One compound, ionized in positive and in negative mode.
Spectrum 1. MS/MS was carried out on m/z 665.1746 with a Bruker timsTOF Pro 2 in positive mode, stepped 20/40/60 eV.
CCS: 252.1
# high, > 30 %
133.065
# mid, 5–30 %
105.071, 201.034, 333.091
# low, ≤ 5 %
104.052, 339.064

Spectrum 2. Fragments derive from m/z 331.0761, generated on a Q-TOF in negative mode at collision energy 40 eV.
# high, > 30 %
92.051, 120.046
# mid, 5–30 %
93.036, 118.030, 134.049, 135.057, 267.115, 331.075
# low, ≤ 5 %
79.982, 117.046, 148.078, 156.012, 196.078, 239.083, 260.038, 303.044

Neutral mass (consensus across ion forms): 332.0837 from 665.1746 as [2M+H]+, 332.0834 from 331.0761 as [M-H]-
1. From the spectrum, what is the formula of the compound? C16H16N2O4S
2. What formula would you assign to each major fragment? from the [M-H]- precursor, 148.078 C9H10NO-; 120.046 C7H6NO-; 118.030 C7H4NO-; 93.036 C6H5O-; 92.051 C6H6N-
3. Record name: N-(3,4-dihydro-2H-1-benzopyran-4-yl)-4-sulfamoylbenzamide
4. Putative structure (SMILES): NS(=O)(=O)c1ccc(C(=O)NC2CCOc3ccccc32)cc1
